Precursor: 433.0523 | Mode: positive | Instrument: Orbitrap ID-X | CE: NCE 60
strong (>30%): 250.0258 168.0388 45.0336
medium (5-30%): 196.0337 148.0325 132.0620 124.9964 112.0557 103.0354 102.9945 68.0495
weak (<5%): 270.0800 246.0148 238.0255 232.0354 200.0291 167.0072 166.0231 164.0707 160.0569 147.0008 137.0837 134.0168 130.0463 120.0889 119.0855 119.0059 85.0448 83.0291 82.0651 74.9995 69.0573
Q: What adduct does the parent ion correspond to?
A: [M+H]+
Q: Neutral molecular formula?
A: C14H14ClF5N4O2S
Q: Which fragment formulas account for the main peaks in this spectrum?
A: 250.0258 C8H7F3N3OS+; 196.0337 C7H9ClF2NO+; 168.0388 C6H9ClF2N+; 148.0325 C6H8ClFN+; 132.0620 C6H8F2N+; 103.0354 C5H5F2+; 68.0495 C4H6N+; 45.0336 C2H5O+
Q: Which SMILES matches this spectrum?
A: C(C1CC(=O)N(Cc2c(C(F)(F)F)nc3sc(COC)nn23)C1)C(F)(F)Cl
Q: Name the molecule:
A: Padsevonil
